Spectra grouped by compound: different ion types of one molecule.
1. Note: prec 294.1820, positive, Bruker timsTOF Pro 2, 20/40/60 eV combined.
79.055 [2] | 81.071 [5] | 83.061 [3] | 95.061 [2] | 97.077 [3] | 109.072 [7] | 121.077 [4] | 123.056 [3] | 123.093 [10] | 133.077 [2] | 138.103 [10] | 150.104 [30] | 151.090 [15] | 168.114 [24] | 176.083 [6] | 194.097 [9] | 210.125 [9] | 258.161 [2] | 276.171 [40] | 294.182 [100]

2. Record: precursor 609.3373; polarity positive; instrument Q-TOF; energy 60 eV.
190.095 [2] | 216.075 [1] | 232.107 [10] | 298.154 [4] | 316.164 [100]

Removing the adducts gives 293.1747 from 294.1820 as [M+H]+, 293.1740 from 609.3373 as [2M+Na]+.
formula	C15H23N3O3
fragments	from the [M+H]+ precursor, 276.171 C15H22N3O2+, 168.114 C8H14N3O+, 150.104 C8H12N3+, 138.103 C7H12N3+, 123.093 C7H11N2+
smiles	Cn1ccnc1C1OCCC1NC(=O)CC1(O)CCCC1
